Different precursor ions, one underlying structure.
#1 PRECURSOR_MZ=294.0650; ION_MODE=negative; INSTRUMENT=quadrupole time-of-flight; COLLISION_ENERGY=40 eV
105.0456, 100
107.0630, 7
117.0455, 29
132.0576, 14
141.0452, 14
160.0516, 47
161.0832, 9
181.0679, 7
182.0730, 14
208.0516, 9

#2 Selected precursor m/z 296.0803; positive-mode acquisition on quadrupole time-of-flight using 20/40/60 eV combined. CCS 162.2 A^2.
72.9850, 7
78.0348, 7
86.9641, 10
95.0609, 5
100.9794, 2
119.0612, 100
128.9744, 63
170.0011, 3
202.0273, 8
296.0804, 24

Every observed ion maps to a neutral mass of 295.0723 from 294.0650 as [M-H]-; 295.0730 from 296.0803 as [M+H]+.
{"formula": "C13H14ClN3O3", "fragments": "from the [M+H]+ precursor, 202.0273 C8H9ClNO3+; 128.9744 C5H2ClO2+; 119.0612 C7H7N2+; 78.0348 C5H4N+; 72.9850 C3H2Cl+", "name": "2-[(4R)-1-(2-chlorofuran-3-carbonyl)-4-methoxypyrrolidin-2-yl]-1H-imidazole", "smiles": "COC1CC(c2ncc[nH]2)N(C(=O)c2ccoc2Cl)C1"}
